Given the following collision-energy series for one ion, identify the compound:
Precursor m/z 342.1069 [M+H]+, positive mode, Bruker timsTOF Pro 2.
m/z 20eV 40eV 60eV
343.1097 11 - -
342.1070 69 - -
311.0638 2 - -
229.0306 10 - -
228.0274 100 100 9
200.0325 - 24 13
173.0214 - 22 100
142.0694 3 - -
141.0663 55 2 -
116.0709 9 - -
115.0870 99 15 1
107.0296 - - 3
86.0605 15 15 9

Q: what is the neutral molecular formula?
C15H14F3N3O3
Suggested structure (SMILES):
CNC(=O)C1CN(C(=O)c2cc3ccc(OC(F)(F)F)cc3[nH]2)C1
